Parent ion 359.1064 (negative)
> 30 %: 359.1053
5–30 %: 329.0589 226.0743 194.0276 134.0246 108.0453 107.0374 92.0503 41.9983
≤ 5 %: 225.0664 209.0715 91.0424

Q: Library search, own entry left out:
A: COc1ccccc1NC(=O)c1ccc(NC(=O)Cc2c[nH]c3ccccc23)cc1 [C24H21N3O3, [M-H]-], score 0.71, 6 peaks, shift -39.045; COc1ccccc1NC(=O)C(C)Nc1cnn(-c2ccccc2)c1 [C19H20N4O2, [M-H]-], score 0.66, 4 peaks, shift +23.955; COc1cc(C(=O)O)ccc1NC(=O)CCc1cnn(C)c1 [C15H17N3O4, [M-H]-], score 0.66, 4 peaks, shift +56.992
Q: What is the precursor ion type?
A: [M-H]-
Q: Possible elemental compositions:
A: C13H20F4N2O3S (+1.7 ppm), C18H20N2O4S (-1.9 ppm), C20H21ClO4 (+2.3 ppm), C22H12N6 (+3.7 ppm), C11H20N8O2S2 (-3.9 ppm); 57 CHNOPSFCl formulas within 5 ppm
Q: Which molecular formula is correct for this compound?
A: C18H20N2O4S
Q: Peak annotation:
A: 329.0589 C16H13N2O4S-; 134.0246 C7H4NO2-; 107.0374 C6H5NO-
Q: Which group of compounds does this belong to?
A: Benzenoids > Benzene and substituted derivatives > Anilides
Q: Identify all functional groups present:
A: amide; aniline nitrogen; sulfonamide; benzene ring
Q: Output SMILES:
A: CCOc1ccccc1NC(=O)c1ccccc1NS(=O)(=O)C1CC1
Q: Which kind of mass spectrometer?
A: Orbitrap ID-X, MSn scans merged into one pseudo-MS2
Q: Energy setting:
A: merged NCE 20/40/45/60
